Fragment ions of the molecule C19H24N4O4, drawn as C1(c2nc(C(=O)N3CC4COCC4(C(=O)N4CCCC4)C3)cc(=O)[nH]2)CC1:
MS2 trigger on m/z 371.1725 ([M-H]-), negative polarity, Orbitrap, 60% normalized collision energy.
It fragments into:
[mass:371.1719 | ab:29 | annotation:C19H23N4O4- / mass:216.0773 | ab:20 | annotation:C11H10N3O2- / mass:204.0772 | ab:11 | annotation:C10H10N3O2- / mass:190.0617 | ab:19 | annotation:C9H8N3O2- / mass:189.0534 | ab:6 | annotation:C9H7N3O2- / mass:188.0457 | ab:5 | annotation:C9H6N3O2- / mass:173.0717 | ab:5 | annotation:C10H9N2O- / mass:145.0264 | ab:16 / mass:135.0559 | ab:48 | annotation:C7H7N2O- / mass:134.0480 | ab:20 | annotation:C7H6N2O- / mass:124.0770 | ab:5 | annotation:C7H10NO- / mass:122.0606 | ab:5 | annotation:C7H8NO- / mass:66.0344 | ab:100 | annotation:C4H4N- / mass:65.9980 | ab:10 / mass:44.9977 | ab:9 / mass:41.9981 | ab:83 | annotation:CNO-]
